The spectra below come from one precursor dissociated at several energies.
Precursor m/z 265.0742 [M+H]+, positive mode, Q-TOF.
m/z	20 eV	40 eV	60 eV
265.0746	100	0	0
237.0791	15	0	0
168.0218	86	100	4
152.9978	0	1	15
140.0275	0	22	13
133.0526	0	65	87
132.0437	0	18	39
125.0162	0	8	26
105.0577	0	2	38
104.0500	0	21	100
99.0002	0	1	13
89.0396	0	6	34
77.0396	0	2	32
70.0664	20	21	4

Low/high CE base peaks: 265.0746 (C13H14ClN2O2+) / 104.0500 (C7H6N+).
Fragments	237.0791 C12H14ClN2O+, 168.0218 C8H7ClNO+, 140.0275 C7H7ClN+, 132.0437 C8H6NO+, 125.0162 C7H6Cl+, 105.0577 C7H7N+, 104.0500 C7H6N+, 89.0396 C7H5+
Formula	C13H13ClN2O2
Smiles	Cc1ccc(N2C(=O)C3CCCN3C2=O)cc1Cl
